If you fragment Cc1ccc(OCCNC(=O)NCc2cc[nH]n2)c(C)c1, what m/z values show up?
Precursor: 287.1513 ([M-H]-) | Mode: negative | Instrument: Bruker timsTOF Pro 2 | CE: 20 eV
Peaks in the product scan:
>30%: 121.0661 [C8H9O-],96.0565 [C4H6N3-] | 5-30%: 165.0778 [C7H9N4O-] | <5%: 85.0411 [C3H5N2O-]
Ion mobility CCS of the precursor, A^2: 175.2
